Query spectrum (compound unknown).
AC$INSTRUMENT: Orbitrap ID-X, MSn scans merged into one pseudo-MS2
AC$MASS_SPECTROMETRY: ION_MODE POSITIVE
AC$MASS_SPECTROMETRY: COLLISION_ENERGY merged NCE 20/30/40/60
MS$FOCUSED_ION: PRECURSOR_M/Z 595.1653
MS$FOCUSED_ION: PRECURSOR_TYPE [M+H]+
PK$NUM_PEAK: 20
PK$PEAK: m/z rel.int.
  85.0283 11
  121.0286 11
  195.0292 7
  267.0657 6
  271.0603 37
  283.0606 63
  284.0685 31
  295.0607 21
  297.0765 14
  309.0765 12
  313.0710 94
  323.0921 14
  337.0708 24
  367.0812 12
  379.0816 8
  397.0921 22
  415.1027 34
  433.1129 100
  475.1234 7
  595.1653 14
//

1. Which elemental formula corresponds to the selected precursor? C27H31O15+
2. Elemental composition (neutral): C27H30O15
3. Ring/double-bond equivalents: 13
4. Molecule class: Phenylpropanoids and polyketides > Flavonoids > Flavonoid glycosides
5. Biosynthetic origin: Shikimates and Phenylpropanoids / Flavonoids
6. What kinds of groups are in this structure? phenol; alcohol; benzene ring
7. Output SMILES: O=c1cc(-c2ccc(O)cc2)oc2c(C3OC(CO)C(O)C(O)C3O)c(O)c(C3OC(CO)C(O)C(O)C3O)c(O)c12
8. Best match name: Vicenin 2
9. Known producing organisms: Passiflora incarnata, Citrus reticulata, Citrus deliciosa and 82 more
